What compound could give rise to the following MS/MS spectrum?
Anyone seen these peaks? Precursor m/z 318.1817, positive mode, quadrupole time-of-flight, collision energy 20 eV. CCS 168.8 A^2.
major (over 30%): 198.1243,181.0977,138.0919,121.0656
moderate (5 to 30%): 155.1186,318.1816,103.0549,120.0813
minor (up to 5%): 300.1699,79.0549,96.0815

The [M+H]+ assignment implies a neutral mass of 318.1817 - 1.0073 = 317.1744 Da.
23 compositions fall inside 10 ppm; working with C17H23N3O3 (+1.5 ppm; RDBE 8).
Interpretation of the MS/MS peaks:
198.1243 C9H16N3O2+, loss of C8H8O
181.0977 C9H13N2O2+, loss of C8H11NO
155.1186 C8H15N2O+, loss of C9H9NO2
138.0919 C8H12NO+, loss of C9H12N2O2
121.0656 C8H9O+, loss of C9H15N3O2
120.0813 C8H10N+, loss of C9H14N2O3
103.0549 C8H7+, loss of C9H17N3O3
Substructures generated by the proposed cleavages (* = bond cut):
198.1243 *NC(=O)NCC(C)c1c(C)noc1C
181.0977 *C(=O)NCC(C)c1c(C)noc1C
155.1186 *NCC(C)c1c(C)noc1C
138.0919 *CC(C)c1c(C)noc1C
The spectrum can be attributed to 3-[2-(3,5-dimethyl-1,2-oxazol-4-yl)propyl]-1-(2-hydroxy-1-phenylethyl)urea, C17H23N3O3, Cc1noc(C)c1C(C)CNC(=O)NC(CO)c1ccccc1.
